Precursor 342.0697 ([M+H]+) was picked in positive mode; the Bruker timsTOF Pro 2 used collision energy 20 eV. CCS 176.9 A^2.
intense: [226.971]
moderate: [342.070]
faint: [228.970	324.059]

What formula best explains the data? C15H20BrNO3. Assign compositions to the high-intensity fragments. 226.971 C9H8BrO2+. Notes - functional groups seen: alcohol, secondary amine, benzene ring, aryl bromide. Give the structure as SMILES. OC1(CNCc2cc(Br)c3c(c2)OCCO3)CCCC1.
